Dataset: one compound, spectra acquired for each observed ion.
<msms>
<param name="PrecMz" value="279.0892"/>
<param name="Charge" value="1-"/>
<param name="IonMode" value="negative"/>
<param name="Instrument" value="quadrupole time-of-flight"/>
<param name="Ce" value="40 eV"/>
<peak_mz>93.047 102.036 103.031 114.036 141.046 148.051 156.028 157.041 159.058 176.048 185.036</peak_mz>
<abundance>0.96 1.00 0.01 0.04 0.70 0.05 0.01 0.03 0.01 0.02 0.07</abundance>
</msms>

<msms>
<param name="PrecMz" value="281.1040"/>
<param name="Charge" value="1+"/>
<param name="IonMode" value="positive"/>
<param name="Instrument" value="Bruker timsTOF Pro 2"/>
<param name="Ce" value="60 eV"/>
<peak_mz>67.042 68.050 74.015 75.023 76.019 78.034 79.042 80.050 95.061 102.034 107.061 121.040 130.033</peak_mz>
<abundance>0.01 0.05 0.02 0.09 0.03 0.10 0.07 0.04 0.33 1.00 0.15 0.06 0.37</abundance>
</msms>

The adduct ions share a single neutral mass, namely 280.0965 from 279.0892 as [M-H]-, 280.0967 from 281.1040 as [M+H]+.
Which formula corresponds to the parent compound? C15H12N4O2
Annotate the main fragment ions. from the [M-H]- precursor, 185.036 C10H5N2O2-, 148.051 C7H6N3O-, 141.046 C9H5N2-, 102.036 C7H4N-, 93.047 C5H5N2-
Resolved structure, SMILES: N#Cc1ccc(C(=O)NCC(=O)Nc2cccnc2)cc1
